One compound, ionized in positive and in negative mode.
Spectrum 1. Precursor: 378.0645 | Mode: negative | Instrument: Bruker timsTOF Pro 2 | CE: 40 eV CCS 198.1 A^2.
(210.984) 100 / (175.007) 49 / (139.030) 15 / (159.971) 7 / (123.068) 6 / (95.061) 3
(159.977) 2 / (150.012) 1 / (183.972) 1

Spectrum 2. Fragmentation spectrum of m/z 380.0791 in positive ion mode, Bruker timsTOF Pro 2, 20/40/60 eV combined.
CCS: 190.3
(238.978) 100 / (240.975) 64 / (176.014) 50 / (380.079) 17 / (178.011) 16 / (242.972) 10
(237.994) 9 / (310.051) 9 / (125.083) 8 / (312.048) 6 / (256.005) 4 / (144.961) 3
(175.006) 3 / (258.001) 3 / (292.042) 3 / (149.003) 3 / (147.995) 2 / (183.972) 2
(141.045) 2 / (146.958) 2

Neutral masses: 379.0718 from 378.0645 as [M-H]-; 379.0718 from 380.0791 as [M+H]+.
{"formula": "C15H15Cl2N7O", "fragments": "from the [M+H]+ precursor, 310.051 C14H14Cl2N3O+, 256.005 C10H8Cl2N3O+, 238.978 C10H5Cl2N2O+, 237.994 C10H6Cl2N3+, 125.083 C5H9N4+", "smiles": "CCCC(NC(=O)c1ccn(-c2ccc(Cl)cc2Cl)n1)c1nnn[nH]1"}
